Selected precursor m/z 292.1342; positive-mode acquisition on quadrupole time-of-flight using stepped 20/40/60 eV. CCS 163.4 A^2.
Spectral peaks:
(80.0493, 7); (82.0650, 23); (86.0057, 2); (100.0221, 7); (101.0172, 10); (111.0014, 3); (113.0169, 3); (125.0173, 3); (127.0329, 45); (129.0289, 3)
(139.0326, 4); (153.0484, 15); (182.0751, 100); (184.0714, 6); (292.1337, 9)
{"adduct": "[M+H]+", "formula": "C12H17N7S", "groups": "tertiary amine; aniline nitrogen; piperazine; thiazole", "smiles": "c1csc(N2CCN(Cc3nnnn3C3CC3)CC2)n1", "name": "1-[(1-cyclopropyl-1H-1,2,3,4-tetrazol-5-yl)methyl]-4-(1,3-thiazol-2-yl)piperazine"}
